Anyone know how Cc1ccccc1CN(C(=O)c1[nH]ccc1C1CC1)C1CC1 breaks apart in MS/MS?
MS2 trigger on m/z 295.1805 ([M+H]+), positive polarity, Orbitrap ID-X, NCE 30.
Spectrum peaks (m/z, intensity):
strong (>30%): 105.070
medium (5-30%): 106.065 162.128
weak (<5%): 134.060 145.101 212.144
